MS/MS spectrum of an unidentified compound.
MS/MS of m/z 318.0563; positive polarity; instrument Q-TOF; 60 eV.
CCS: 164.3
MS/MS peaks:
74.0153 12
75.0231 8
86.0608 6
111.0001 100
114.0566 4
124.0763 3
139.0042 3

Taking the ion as [M+H]+, the neutral mass is 318.0563 - 1.0073 = 317.0490 Da.
10 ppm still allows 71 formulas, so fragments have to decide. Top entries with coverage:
C11H10ClF2N5O2 -0.3 ppm, 100%
C10H10F2N5O3P +0.3 ppm, 100%
C13H16ClNO4S +0.5 ppm, 100%
C12H16NO5PS +1.1 ppm, 100%
C11H15N3O4S2 -4.3 ppm, 100%
NOTE: C13H16ClNO4S and C11H15N3O4S2 tie on coverage -> reporting C13H16ClNO4S (+0.5 ppm, RDBE 6)
Fragment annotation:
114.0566 C5H8NO2+, loss of C8H9ClO2S
111.0001 C6H4Cl+, loss of C7H13NO4S
86.0608 C4H8NO+, loss of C9H9ClO3S
75.0231 C6H3+, loss of C7H14ClNO4S
74.0153 C6H2+, loss of C7H15ClNO4S
Fragmentation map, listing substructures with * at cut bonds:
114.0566 *C1C(C(=O)O)CCN1*
111.0001 *c1cccc(Cl)c1
75.0231 *c1cccc(*)c1
74.0153 *c1cccc(*)c1
This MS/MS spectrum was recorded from N1(S(=O)(=O)c2cccc(Cl)c2)CCC(C(=O)O)C1CC, which has the formula C13H16ClNO4S.
